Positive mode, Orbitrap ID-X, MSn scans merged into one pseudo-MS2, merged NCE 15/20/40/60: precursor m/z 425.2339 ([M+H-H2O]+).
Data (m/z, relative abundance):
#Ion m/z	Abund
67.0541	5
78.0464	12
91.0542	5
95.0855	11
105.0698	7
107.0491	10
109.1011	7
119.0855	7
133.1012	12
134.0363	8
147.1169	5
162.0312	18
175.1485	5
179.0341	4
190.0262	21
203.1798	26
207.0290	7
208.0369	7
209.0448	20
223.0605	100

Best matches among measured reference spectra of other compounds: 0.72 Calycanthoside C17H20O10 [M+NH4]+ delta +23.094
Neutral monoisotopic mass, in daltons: 442.2355
Suggest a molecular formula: C26H34O6
Assign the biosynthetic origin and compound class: Shikimates and Phenylpropanoids; Coumarins; Simple coumarins
Structure, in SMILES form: COc1cc2ccc(=O)oc2c(OC)c1OCC1C(C)=CCC2C(C)(C)C(O)CCC12C
